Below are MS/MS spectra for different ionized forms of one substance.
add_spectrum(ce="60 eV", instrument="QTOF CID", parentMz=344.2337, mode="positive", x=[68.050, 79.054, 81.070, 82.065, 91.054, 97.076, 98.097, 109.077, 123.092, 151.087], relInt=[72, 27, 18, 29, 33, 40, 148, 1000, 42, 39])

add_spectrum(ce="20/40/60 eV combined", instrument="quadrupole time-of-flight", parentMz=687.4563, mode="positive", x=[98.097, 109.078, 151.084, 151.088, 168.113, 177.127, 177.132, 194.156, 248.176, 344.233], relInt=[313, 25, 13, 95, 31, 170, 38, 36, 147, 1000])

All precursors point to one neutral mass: 343.2264 from 344.2337 as [M+H]+; 343.2245 from 687.4563 as [2M+H]+.
Formula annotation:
C20H29N3O2
Which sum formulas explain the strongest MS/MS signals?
from the [2M+H]+ precursor, 344.233 C20H30N3O2+; 248.176 C14H22N3O+; 177.127 C12H17O+; 151.088 C8H11N2O+; 98.097 C6H12N+
Structure, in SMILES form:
CCc1ccc(C2CC(C)CCN2C(=O)CCc2cn(C)nc2C)o1
